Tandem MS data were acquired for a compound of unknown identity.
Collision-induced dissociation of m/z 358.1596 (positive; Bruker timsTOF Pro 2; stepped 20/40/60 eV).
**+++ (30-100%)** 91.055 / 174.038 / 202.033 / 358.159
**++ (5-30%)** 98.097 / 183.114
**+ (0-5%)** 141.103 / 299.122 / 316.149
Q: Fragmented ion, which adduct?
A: [M+H]+
Q: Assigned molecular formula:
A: C19H23N3O2S
Q: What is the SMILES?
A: CC(=O)NCC1CCN(C(=O)c2cnc(Cc3ccccc3)s2)CC1
